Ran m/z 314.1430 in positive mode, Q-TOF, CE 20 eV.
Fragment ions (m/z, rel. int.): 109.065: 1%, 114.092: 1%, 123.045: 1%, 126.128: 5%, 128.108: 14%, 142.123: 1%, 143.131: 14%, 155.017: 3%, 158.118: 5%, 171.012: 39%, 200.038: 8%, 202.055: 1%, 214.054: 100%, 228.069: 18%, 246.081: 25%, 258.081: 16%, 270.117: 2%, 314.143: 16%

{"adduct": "[M+H]+", "formula": "C15H23NO4S", "smiles": "COc1ccccc1S(=O)(=O)N1CCCOC(C(C)C)C1"}
